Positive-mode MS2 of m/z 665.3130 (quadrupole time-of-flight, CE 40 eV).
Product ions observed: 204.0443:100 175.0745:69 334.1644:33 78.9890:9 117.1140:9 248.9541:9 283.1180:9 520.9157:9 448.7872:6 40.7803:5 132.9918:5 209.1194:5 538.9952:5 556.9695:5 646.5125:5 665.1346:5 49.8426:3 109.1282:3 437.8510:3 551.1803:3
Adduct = [2M+H]+
Formula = C21H20N2O2
Smiles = CC1(C)COc2c(C(=O)NC3(c4cccc(C#N)c4)CC3)cccc21
